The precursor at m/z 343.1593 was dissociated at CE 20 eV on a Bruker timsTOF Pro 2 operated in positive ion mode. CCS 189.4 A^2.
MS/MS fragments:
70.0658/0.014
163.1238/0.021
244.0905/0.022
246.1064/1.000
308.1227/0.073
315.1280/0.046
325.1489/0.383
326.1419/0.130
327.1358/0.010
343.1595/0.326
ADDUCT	[M+H]+
FORMULA	C18H22N4OS
SMILES	NC1(C(=O)N2CCC(c3nc(-c4ccncc4)cs3)CC2)CCC1
